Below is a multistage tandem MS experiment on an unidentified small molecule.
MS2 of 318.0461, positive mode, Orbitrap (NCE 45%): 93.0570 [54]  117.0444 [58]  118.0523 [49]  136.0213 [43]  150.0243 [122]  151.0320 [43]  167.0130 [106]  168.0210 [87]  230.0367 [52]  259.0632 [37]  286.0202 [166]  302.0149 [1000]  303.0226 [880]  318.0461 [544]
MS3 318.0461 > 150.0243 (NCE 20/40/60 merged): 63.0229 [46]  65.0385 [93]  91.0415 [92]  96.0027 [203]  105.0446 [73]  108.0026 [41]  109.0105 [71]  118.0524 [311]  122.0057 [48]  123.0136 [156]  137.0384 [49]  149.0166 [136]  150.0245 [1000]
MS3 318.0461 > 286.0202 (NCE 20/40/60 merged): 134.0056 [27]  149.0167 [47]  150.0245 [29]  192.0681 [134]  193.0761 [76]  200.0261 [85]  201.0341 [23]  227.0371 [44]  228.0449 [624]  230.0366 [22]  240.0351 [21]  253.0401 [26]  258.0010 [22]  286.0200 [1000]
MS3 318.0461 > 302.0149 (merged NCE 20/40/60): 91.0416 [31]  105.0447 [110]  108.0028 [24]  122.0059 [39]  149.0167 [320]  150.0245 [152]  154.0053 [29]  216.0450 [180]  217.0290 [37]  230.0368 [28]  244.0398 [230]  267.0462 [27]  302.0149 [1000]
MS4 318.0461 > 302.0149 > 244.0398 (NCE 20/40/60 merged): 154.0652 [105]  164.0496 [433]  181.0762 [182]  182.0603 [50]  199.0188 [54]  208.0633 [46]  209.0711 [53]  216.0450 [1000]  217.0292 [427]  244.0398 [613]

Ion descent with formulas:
C15H13ClN3OS+ -(CH4O)-> C14H9ClN3S+
C15H13ClN3OS+ -(CH4)-> C14H9ClN3OS+
1. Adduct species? [M+H]+
2. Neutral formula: C15H12ClN3OS
3. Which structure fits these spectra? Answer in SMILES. COc1ccc(Cl)cc1-c1n[nH]c(=S)n1-c1ccccc1
